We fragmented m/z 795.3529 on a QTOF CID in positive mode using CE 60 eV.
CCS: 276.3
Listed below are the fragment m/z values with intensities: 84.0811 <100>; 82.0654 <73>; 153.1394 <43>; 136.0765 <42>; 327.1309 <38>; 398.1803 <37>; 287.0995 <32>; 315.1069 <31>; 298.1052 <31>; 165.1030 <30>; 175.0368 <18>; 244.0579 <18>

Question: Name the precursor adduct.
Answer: [2M+H]+
Question: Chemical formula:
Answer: C18H22F3N5O2
Question: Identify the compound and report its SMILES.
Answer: C1(n2nnc(C(=O)N(C)Cc3cccc(OC(F)(F)F)c3)c2C)CCNCC1
